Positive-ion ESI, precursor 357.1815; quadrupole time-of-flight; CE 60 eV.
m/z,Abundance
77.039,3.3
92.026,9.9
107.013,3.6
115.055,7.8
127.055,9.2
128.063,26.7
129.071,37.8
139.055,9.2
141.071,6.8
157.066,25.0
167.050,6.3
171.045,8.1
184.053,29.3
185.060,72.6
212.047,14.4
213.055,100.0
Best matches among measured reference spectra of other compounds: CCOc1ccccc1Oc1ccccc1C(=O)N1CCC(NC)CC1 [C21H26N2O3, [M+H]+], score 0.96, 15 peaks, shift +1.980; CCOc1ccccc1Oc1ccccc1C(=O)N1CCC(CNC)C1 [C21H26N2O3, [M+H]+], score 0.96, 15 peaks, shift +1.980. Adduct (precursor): [M+H]+. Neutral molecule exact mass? 356.1736. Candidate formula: C20H24N2O4. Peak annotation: 213.055 C13H9O3+; 185.060 C12H9O2+; 184.053 C12H8O2+. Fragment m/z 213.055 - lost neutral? C7H16N2O. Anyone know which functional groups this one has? amide, primary amine, benzene ring, morpholine. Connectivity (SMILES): C(C)Oc1ccccc1Oc1ccccc1C(=O)N1CCOC(CN)C1. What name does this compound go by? 1-{4-[2-(2-ethoxyphenoxy)benzoyl]morpholin-2-yl}methanamine.
